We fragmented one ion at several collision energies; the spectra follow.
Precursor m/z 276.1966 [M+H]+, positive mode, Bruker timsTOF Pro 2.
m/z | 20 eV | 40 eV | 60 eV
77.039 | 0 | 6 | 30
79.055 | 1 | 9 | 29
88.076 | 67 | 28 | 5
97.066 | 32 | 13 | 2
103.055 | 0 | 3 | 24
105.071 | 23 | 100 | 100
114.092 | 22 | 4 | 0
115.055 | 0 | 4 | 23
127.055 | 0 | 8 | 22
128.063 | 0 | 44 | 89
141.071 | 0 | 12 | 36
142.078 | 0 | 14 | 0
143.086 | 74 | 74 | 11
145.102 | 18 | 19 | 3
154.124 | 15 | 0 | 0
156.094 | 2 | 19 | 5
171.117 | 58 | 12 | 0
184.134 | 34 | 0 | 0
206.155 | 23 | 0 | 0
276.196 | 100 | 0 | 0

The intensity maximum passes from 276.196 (C17H26NO2+) at low energy to 105.071 (C8H9+) at high energy.
Write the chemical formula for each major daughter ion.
206.155 C13H20NO+, 184.134 C10H18NO2+, 171.117 C13H15+, 156.094 C12H12+, 154.124 C9H16NO+, 145.102 C11H13+, 143.086 C11H11+, 142.078 C11H10+
Which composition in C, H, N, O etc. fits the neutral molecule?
C17H25NO2
Resolved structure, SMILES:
C(C)(C)C(=O)NCC1(c2ccccc2C)CCOCC1
Name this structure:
2-methyl-N-{[4-(2-methylphenyl)oxan-4-yl]methyl}propanamide
